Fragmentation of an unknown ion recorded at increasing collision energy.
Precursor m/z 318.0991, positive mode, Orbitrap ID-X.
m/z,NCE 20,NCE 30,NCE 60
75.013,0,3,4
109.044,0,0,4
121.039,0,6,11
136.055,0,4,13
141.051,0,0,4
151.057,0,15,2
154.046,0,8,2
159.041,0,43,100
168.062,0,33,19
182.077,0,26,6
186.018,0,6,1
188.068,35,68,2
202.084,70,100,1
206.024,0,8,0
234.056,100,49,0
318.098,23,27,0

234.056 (C10H11F3NS+) dominates at low energy and 159.041 (C8H6F3+) at high energy.
Q: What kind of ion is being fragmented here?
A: [M+H]+
Q: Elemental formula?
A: C12H14F3N5S
Q: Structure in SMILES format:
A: Cn1nnnc1SCCNCc1ccccc1C(F)(F)F
